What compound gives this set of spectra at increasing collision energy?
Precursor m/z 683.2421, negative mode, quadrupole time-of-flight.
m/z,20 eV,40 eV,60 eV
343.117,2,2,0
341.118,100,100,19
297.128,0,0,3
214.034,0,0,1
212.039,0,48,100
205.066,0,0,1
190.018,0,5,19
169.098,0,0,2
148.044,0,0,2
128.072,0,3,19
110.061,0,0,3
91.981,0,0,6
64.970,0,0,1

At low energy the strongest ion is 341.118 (C15H21N2O5S-), but at high energy 212.039 (C9H10NO3S-) outgrows it.
ADDUCT	[2M-H]-
FRAGMENTS	341.118 C15H21N2O5S-, 212.039 C9H10NO3S-, 190.018 C6H8NO4S-, 128.072 C6H10NO2-
FORMULA	C15H22N2O5S
SMILES	O=C(O)C1CCCN(S(=O)(=O)NCC(O)Cc2ccccc2)C1
NAME	1-[(2-hydroxy-3-phenylpropyl)sulfamoyl]piperidine-3-carboxylic acid
